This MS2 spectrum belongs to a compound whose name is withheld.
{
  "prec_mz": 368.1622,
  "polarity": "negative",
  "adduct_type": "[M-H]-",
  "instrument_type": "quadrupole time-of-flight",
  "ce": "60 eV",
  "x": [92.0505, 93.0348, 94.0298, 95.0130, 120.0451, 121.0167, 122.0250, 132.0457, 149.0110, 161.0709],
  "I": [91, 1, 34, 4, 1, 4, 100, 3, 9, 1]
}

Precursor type [M-H]-; M(neutral) = 368.1622 + 1.0073 = 369.1695 Da.
At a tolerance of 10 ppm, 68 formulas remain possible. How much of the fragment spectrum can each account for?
C13H23N9O2S -0.2 ppm, 100%
C17H24FN3O5 -1.4 ppm, 100%
C20H23N3O4 +1.7 ppm, 100%
C18H28NO5P -2.8 ppm, 100%
Rather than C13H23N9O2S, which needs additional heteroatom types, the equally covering C20H23N3O4 is selected (+1.7 ppm, RDBE 11).
Fragment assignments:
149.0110 C7H3NO3-, loss of C13H19N2O
122.0250 C6H4NO2-, loss of C14H18N2O2
121.0167 C6H3NO2-, loss of C14H19N2O2
94.0298 C5H4NO-, loss of C15H18N2O3
92.0505 C6H6N-, loss of C14H16N2O4
All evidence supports C20H23N3O4 with the connectivity CCN(CC(=O)Nc1ccccc1)CC(=O)Nc1ccc2c(c1)OCCO2.
